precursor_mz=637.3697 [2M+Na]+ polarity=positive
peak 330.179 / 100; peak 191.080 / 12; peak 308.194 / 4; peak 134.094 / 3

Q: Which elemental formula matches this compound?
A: C16H25N3O3
Q: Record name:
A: 1-[3-(1,3-dimethyl-1H-pyrazol-4-yl)propanamido]-4-methylcyclohexane-1-carboxylic acid
Q: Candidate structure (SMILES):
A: Cc1nn(C)cc1CCC(=O)NC1(C(=O)O)CCC(C)CC1
Q: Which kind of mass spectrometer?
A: Bruker timsTOF Pro 2
Q: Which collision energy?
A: stepped 20/40/60 eV
Q: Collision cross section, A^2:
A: 241.3
